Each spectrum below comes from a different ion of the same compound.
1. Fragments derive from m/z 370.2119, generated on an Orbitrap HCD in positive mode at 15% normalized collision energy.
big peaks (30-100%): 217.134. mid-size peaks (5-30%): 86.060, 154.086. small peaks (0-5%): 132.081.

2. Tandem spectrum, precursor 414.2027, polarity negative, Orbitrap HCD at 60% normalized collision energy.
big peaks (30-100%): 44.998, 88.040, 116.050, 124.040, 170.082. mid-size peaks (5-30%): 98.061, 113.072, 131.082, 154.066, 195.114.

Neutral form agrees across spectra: 369.2046 from 370.2119 as [M+H]+, 369.2045 from 414.2027 as [M+HCOO]-.
1. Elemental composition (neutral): C21H27N3O3
2. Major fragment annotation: from the [M+HCOO]- precursor, 170.082 C8H12NO3-; 124.040 C6H6NO2-; 116.050 C8H6N-; 113.072 C5H9N2O-; 88.040 C3H6NO2-
3. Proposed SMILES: CC(NC(=O)C1CCC1)C(=O)N1CCOCC1Cc1c[nH]c2ccccc12
